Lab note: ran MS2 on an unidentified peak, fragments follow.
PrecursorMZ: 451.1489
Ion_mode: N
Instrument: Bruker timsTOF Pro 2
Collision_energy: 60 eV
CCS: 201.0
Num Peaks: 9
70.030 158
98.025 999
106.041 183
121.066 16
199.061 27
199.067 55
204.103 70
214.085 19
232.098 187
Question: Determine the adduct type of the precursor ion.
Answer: [M+HCOO]-
Question: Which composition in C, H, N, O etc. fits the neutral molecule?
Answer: C21H21F3N2O3
Question: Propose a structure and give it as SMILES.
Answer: C(CNC(=O)C1CC(=O)N(c2cccc(C(F)(F)F)c2)C1)c1ccc(OC)cc1
Question: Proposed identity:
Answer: N-[2-(4-methoxyphenyl)ethyl]-5-oxo-1-[3-(trifluoromethyl)phenyl]pyrrolidine-3-carboxamide
